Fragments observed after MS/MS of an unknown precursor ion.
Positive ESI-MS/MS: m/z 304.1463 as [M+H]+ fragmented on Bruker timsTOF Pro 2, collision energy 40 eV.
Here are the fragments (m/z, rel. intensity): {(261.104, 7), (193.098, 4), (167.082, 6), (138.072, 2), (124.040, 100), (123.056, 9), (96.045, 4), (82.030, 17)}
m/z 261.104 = C14H14FN2O2+
Which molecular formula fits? C16H18FN3O2
IHD? 9
Elucidated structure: Cc1nc(C(=O)N2CCN(c3ccc(F)cc3)CC2)c(C)o1
